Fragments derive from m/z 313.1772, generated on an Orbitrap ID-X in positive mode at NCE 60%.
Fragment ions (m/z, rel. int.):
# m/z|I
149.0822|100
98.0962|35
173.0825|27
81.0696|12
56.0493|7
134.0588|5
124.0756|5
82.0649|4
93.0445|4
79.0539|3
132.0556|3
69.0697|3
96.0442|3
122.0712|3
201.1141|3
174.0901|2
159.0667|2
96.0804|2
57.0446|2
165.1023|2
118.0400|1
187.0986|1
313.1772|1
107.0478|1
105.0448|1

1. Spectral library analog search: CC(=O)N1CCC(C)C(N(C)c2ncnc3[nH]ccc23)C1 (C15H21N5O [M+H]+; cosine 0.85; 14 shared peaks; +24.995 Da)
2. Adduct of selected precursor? [M+H]+
3. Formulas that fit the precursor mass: C16H20N6O (+0.2 ppm), C16H28N2S2 (+1.7 ppm), C13H29FN2OS2 (-2.0 ppm), C14H30FO2PS (+3.5 ppm); 15 CHNOPSFCl formulas within 5 ppm
4. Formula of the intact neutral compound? C16H20N6O
5. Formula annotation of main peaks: 173.0825 C9H9N4+, 149.0822 C7H9N4+, 134.0588 C6H6N4+, 124.0756 C7H10NO+, 98.0962 C6H12N+, 82.0649 C5H8N+, 81.0696 C6H9+, 56.0493 C3H6N+
6. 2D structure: CC1CCN(C(=O)CC#N)CC1N(C)c1ncnc2[nH]ccc12
7. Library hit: Tofacitinib
